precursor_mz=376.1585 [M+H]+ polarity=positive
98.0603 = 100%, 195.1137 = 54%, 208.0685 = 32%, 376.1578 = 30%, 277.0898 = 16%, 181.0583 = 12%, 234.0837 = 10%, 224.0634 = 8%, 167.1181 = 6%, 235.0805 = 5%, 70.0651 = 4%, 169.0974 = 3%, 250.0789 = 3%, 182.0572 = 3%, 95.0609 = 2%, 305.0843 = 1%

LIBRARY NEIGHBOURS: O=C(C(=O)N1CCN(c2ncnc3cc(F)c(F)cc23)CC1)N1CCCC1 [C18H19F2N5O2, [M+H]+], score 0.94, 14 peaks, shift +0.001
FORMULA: C18H19F2N5O2
GROUPS: amide, benzene ring, piperazine, pyrrolidine, pyrimidine, aryl fluoride
SMILES: O=C(C(=O)N1CCN(c2ncnc3c(F)c(F)ccc23)CC1)N1CCCC1
NAME: 1-[4-(7,8-difluoroquinazolin-4-yl)piperazin-1-yl]-2-(pyrrolidin-1-yl)ethane-1,2-dione
INSTRUMENT: Bruker timsTOF Pro 2
COLLISION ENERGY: 40 eV
CCS: 179.8
